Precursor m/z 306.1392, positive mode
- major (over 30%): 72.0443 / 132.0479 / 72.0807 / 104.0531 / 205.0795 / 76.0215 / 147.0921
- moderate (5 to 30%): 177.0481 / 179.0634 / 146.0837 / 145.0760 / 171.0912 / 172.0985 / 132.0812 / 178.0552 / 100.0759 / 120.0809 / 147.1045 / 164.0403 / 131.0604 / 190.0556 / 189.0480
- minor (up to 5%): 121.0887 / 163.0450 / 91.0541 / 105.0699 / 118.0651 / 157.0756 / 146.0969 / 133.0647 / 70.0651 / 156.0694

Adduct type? [M+H]+
Candidate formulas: C14H19N5OS (+2.9 ppm), C13H21ClFN3O2 (+4.2 ppm), C11H15N9O2 (-9.7 ppm); 27 CHNOPSFCl formulas within 10 ppm
Suggest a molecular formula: C14H19N5OS
What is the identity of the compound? 2-{[1-(2,4-dimethylphenyl)-1H-1,2,3,4-tetrazol-5-yl]sulfanyl}-N,N-dimethylpropanamide
Output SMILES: Cc1ccc(-n2nnnc2SC(C)C(=O)N(C)C)c(C)c1
MS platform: Bruker timsTOF Pro 2
Which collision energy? 40 eV
CCS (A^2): 170.2
